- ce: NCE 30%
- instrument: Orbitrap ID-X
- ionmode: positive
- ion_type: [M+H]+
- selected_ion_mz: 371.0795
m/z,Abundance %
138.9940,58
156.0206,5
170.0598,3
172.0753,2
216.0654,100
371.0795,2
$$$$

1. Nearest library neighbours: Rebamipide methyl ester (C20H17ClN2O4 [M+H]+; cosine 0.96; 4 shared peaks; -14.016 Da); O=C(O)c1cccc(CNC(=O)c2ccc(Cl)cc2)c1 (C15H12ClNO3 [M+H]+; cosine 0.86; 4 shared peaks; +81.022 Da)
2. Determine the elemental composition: C19H15ClN2O4
3. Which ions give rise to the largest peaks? 216.0654 C12H10NO3+, 170.0598 C11H8NO+, 156.0206 C7H7ClNO+, 138.9940 C7H4ClO+
4. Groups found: carboxylic acid, amide, benzene ring, pyridine, aryl chloride
5. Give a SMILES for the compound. O=C(NC(Cc1cc(=O)[nH]c2ccccc12)C(=O)O)c1ccccc1Cl
